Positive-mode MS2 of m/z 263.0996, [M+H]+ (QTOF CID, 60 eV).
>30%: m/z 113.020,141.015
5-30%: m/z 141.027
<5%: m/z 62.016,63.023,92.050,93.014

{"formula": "C14H12F2N2O", "groups": "amide; benzene ring; pyridine; aryl fluoride", "smiles": "CN(Cc1ccccn1)C(=O)c1ccc(F)cc1F"}
